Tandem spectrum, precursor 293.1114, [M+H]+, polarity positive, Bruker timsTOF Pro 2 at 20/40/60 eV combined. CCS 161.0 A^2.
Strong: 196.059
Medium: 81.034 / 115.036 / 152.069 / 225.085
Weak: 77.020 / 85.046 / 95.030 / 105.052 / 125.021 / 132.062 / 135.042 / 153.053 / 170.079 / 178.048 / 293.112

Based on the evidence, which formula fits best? C12H15F3N2O3. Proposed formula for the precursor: C12H16F3N2O3+. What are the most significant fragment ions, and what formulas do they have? 225.085 C8H12F3N2O2+; 196.059 C7H9F3NO2+; 152.069 C6H9F3N+; 135.042 C6H6F3+; 132.062 C6H8F2N+; 115.036 C3H6F3O+. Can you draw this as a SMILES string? O=C(NCc1ccco1)N1CCC(O)(C(F)(F)F)CC1.
